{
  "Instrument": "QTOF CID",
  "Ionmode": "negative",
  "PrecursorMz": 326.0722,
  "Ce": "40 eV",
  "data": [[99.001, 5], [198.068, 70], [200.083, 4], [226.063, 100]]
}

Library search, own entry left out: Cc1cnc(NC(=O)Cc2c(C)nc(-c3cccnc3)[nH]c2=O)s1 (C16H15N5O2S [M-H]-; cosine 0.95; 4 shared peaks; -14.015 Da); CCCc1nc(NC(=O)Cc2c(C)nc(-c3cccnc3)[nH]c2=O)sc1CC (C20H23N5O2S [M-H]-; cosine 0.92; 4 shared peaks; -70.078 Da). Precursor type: [M-H]-. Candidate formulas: C10H16F2N3O5P (-0.3 ppm), C15H13N5O2S (+1.5 ppm), C8H16F3NO9 (+5.4 ppm); 72 CHNOPSFCl formulas within 10 ppm. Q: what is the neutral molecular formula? C15H13N5O2S. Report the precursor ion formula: C15H12N5O2S-. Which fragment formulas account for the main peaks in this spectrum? 226.063 C12H8N3O2-, 200.083 C11H10N3O-, 198.068 C11H8N3O-, 99.001 C3H3N2S-. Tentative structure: Cc1nc(-c2cccnc2)[nH]c(=O)c1CC(=O)Nc1nccs1. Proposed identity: 2-[4-methyl-6-oxo-2-(pyridin-3-yl)-1,6-dihydropyrimidin-5-yl]-N-(1,3-thiazol-2-yl)acetamide.
